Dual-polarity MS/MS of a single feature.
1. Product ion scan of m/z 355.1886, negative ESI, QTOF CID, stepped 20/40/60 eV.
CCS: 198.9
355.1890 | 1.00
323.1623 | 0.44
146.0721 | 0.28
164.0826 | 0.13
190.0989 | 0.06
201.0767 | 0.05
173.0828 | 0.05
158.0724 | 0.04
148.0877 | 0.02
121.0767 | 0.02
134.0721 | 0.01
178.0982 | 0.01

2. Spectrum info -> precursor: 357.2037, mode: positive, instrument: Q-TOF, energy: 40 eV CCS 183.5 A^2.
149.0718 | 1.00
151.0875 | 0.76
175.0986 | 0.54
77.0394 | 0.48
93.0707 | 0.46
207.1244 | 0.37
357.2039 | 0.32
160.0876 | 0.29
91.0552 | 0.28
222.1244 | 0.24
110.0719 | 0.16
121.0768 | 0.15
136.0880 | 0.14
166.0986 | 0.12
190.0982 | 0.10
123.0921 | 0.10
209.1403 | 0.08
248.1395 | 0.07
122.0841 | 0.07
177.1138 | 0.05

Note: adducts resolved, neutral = 356.1959 from 355.1886 as [M-H]-, 356.1964 from 357.2037 as [M+H]+.
Question: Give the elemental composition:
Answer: C18H24N6O2
Question: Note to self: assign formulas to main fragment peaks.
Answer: from the [M+H]+ precursor, 207.1244 C10H15N4O+, 175.0986 C9H11N4+, 160.0876 C9H10N3+, 151.0875 C8H11N2O+, 149.0718 C8H9N2O+
Question: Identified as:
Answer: 4-[(2S,4R)-2-(3-cyclopropyl-1H-1,2,4-triazol-5-yl)-4-methoxypyrrolidine-1-carbonyl]-3-ethyl-6-methylpyridazine
Question: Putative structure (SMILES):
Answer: CCc1nnc(C)cc1C(=O)N1CC(OC)CC1c1nc(C2CC2)n[nH]1
